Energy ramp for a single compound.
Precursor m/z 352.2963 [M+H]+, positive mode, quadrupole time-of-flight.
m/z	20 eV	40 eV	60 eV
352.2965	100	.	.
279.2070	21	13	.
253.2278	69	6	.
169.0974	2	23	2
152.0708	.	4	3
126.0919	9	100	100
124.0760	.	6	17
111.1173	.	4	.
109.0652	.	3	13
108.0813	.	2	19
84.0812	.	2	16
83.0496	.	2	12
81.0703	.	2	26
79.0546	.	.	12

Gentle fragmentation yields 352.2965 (C20H38N3O2+) as the main ion, while stronger fragmentation makes 126.0919 (C7H12NO+) the main ion.
fragments: 279.2070 C16H27N2O2+; 253.2278 C15H29N2O+; 169.0974 C8H13N2O2+; 126.0919 C7H12NO+; 124.0760 C7H10NO+; 109.0652 C7H9O+; 108.0813 C7H10N+; 84.0812 C5H10N+
formula: C20H37N3O2
smiles: CC(C)CNC(=O)N1CCCC(CC(=O)NC2CCCCCCC2)C1
